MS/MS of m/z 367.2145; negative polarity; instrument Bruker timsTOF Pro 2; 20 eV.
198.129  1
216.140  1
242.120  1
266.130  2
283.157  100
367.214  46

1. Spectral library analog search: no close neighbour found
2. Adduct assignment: [M-H]-
3. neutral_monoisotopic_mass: 368.2212
4. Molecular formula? C21H28N4O2
5. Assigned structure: Cc1cc(CNC(=O)C2Cc3ccccc3CN2C(=O)CC(C)C)n(C)n1
